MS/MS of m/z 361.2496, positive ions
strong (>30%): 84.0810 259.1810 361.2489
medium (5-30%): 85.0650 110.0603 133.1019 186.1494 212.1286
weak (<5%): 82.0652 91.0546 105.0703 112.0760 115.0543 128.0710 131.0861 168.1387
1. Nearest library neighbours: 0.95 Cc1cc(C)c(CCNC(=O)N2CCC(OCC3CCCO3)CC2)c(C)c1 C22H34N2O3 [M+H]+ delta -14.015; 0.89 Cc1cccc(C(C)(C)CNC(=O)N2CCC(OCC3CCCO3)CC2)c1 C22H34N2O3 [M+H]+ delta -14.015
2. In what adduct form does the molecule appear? [M+H]+
3. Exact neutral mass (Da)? 360.2413
4. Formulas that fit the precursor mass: C19H37O4P (-1.7 ppm), C20H37ClO3 (-2.2 ppm), C21H32N2O3 (+2.9 ppm), C16H33ClN6O (+5.2 ppm), C16H30F2N6O (-7.2 ppm); 20 CHNOPSFCl formulas within 10 ppm
5. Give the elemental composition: C21H32N2O3
6. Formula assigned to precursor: C21H33N2O3+
7. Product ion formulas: 259.1810 C16H23N2O+, 186.1494 C10H20NO2+, 133.1019 C10H13+, 110.0603 C6H8NO+, 84.0810 C5H10N+
8. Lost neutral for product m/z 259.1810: C5H10O2
9. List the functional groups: urea, benzene ring, piperidine
10. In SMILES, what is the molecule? Cc1cccc(C)c1CCNC(=O)N1CCC(OCC2CCCO2)CC1
11. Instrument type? Bruker timsTOF Pro 2
12. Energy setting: 20/40/60 eV combined
13. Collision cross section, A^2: 184.3
